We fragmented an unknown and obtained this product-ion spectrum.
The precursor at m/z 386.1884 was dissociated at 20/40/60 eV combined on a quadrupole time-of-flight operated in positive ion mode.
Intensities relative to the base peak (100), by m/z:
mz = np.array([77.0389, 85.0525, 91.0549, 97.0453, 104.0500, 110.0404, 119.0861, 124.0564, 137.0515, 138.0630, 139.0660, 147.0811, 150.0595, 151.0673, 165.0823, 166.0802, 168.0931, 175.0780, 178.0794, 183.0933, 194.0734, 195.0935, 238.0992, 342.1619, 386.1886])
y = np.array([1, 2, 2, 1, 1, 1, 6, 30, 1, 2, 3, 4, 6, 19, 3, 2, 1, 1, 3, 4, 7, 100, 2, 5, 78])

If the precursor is [M+H]+, then M = 386.1884 - 1.0073 = 385.1811 Da.
Formula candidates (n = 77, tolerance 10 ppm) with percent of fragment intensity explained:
C14H24FN9OS +0.7 ppm, 94%
C21H24FN3O3 +2.5 ppm, 96%
C16H25ClFN7O +4.7 ppm, 95%
C15H25FN7O2P +5.2 ppm, 95%
Tie-break: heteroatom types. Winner C21H24FN3O3 (+2.5 ppm, RDBE 11); runner-up C16H25ClFN7O needs more element kinds.
Consistent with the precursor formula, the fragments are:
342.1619 C19H21FN3O2+, loss of C2H4O
195.0935 C10H12FN2O+, loss of C11H13NO2
194.0734 C9H9FN3O+, loss of C12H16O2
183.0933 C9H12FN2O+, loss of C12H13NO2
151.0673 C8H8FN2+, loss of C13H17NO3
150.0595 C8H7FN2+, loss of C13H18NO3
Fragments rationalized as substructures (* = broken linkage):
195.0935 *Cc1cnc(N2CCOCC2)c(F)c1
183.0933 *c1cnc(N2CCOCC2)c(F)c1
Note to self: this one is Cc1cc2c(cc1C)OC(C(=O)NCc1cnc(N3CCOCC3)c(F)c1)C2, C21H24FN3O3.
The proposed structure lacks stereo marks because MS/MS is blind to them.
